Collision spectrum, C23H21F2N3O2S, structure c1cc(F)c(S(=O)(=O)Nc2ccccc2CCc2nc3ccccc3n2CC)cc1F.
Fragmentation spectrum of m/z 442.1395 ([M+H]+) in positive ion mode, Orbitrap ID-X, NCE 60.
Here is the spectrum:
159.091 999
120.080 881
173.107 704
132.068 598
249.139 560
160.099 525
106.065 382
236.118 363
131.060 256
119.060 211
264.150 177
172.099 156
93.057 153
145.076 129
146.083 129
147.091 128
158.096 119
119.073 112
250.134 97
133.076 88
